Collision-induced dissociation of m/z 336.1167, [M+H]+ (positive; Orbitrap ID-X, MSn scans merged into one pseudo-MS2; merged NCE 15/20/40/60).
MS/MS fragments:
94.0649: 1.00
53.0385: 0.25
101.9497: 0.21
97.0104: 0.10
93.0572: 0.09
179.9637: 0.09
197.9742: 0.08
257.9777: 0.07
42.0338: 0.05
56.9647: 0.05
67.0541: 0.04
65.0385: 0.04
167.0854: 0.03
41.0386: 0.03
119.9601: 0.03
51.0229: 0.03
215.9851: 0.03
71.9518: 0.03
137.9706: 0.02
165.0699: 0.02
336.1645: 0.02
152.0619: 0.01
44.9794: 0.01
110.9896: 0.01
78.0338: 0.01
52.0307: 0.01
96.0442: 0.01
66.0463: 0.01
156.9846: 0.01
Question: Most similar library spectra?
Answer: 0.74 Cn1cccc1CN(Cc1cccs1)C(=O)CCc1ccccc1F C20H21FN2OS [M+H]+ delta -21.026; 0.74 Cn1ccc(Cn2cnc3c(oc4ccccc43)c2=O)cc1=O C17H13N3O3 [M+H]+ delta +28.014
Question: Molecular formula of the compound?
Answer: C19H17N3OS
Question: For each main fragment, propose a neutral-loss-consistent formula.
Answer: 97.0104 C5H5S+, 94.0649 C6H8N+, 93.0572 C6H7N+, 65.0385 C5H5+
Question: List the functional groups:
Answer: amide, nitrile, benzene ring, thiophene
Question: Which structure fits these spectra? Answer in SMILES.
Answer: c1ccn(C)c1CN(Cc1cccs1)C(=O)c1cccc(C#N)c1
